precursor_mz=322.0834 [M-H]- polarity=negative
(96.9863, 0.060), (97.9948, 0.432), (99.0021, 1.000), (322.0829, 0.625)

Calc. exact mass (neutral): 323.0904
Give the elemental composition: C15H15F2N3OS
Write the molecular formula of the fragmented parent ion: C15H14F2N3OS-
List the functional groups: lactam, thioether, benzene ring, imidazole, aryl fluoride
Assigned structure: O=C1C(Sc2ncc[nH]2)CCCN1Cc1ccc(F)cc1F
MS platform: Bruker timsTOF Pro 2
Energy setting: 20 eV
Collision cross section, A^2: 167.4
